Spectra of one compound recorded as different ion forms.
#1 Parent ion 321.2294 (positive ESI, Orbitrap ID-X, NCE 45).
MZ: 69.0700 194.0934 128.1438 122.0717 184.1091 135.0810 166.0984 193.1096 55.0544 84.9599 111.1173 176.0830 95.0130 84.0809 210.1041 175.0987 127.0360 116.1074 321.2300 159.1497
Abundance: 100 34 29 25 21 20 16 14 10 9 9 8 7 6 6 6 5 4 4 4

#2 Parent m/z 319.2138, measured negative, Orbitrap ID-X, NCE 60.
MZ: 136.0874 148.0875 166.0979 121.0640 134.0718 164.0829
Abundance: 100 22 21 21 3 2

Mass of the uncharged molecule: 320.2221 from 321.2294 as [M+H]+; 320.2211 from 319.2138 as [M-H]-.
FORMULA: C17H28N4O2
FRAGMENTS: from the [M+H]+ precursor, 194.0934 C9H12N3O2+, 135.0810 C9H11O+, 128.1438 C8H18N+, 122.0717 C6H8N3+, 69.0700 C5H9+
SMILES: O=C(Cc1nc(C2CCOCC2)n[nH]1)NCCCC1CCCC1
